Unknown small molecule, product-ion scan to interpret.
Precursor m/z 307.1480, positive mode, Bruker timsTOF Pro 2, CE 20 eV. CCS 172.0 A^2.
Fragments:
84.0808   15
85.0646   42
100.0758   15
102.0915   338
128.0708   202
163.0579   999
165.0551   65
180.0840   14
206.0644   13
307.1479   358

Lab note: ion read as [M+H]+, so M = 307.1480 - 1.0073 = 306.1407 Da.
33 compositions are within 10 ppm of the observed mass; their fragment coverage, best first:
C16H22N2O2S +1.7 ppm, 95%
C9H19FN8OS +6.8 ppm, 84%
C14H21F3N2S +9.7 ppm, 60%
C16H19FN2O3 +9.0 ppm, 40%
We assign C16H22N2O2S, which fits the MS/MS peaks best (+1.7 ppm; RDBE = 7).
Diagnostic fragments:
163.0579 C10H11S+, loss of C6H12N2O2
128.0708 C6H10NO2+, loss of C10H13NS
102.0915 C5H12NO+, loss of C11H11NOS
85.0646 C5H9O+, loss of C11H14N2OS
These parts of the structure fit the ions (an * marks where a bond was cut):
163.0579 *CC1SCCc2ccccc21
128.0708 *C(=O)N1CCCC1CO
102.0915 *N1CCCC1CO
85.0646 *CCCC(*)CO
The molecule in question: (2R)-N-[(3,4-dihydro-1H-2-benzothiopyran-1-yl)methyl]-2-(hydroxymethyl)pyrrolidine-1-carboxamide (C16H22N2O2S), SMILES O=C(NCC1SCCc2ccccc21)N1CCCC1CO.
